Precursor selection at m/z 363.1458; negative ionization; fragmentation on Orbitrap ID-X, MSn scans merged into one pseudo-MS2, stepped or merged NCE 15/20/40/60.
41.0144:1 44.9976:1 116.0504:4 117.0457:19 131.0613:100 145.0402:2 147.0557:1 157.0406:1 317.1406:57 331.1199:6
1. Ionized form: [M+HCOO]-
2. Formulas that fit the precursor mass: C9H24F2N6S2 (+1.3 ppm), C19H18N4O (-1.5 ppm), C13H23ClF4N2 (-3.1 ppm), C16H24F2O2S (+3.4 ppm); 20 CHNOPSFCl formulas within 5 ppm
3. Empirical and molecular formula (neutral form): C19H18N4O
4. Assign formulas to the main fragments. 317.1406 C19H17N4O-, 131.0613 C8H7N2-, 116.0504 C8H6N-
5. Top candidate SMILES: O=C(NCCn1ccc2ccccc21)Nc1c[nH]c2ccccc12
